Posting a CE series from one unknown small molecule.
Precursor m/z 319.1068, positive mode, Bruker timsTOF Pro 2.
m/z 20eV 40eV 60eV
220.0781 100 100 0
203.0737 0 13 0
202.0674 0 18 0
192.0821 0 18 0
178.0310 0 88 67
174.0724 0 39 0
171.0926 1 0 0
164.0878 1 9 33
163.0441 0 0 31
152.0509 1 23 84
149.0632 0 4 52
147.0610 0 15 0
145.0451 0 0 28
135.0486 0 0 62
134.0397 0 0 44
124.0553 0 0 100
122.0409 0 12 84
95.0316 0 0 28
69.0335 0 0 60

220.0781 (C12H11FNO2+) dominates at low energy and 124.0553 (C7H7FN+) at high energy.
1. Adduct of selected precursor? [M+H]+
2. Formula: C14H14F4N2O2
3. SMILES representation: Cc1c(F)cc(C(=O)NCC(F)(F)F)cc1NC(=O)C1CC1
4. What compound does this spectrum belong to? 3-cyclopropaneamido-5-fluoro-4-methyl-N-(2,2,2-trifluoroethyl)benzamide
